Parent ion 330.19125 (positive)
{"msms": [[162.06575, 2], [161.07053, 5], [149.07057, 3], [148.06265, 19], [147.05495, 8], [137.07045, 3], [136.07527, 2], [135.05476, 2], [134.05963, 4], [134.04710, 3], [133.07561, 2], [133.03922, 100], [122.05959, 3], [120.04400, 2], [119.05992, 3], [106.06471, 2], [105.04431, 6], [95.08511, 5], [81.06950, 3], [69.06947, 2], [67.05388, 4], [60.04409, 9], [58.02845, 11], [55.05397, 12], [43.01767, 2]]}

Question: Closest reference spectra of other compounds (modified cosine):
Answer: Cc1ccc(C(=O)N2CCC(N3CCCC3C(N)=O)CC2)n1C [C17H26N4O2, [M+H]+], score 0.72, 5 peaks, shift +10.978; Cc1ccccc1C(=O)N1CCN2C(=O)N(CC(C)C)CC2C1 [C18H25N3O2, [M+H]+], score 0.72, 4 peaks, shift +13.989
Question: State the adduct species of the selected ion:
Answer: [M+H]+
Question: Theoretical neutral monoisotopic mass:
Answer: 329.1852
Question: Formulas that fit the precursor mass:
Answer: C12H23F4N5O (+0.3 ppm), C12H24ClN9 (-1.1 ppm), C11H28ClN5O4 (+3.0 ppm), C17H23N5O2 (-3.6 ppm); 15 CHNOPSFCl formulas within 5 ppm
Question: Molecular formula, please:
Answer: C17H23N5O2
Question: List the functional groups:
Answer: amide; methoxy; pyridine
Question: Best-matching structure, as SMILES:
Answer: n1nn(CC(=O)NC2CCCCCC2)cc1-c1ccc(OC)nc1
Question: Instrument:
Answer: Orbitrap ID-X
Question: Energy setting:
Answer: NCE 60%
